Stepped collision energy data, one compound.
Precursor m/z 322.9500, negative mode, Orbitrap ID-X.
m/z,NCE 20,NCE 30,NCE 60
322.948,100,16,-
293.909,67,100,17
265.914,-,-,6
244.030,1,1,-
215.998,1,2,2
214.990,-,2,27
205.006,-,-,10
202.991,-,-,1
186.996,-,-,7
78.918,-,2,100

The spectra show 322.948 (C12H8BrN2O2S-) as the strongest signal at low energy, with 78.918 (Br-) taking its place at high energy.
What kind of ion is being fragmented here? [M-H]-. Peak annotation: 293.909 C10H3BrN2O2S-, 214.990 C10H3N2O2S-, 78.918 Br-. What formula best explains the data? C12H9BrN2O2S. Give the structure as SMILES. CCOc1c(Br)ccc2c1sc1nc[nH]c(=O)c12.
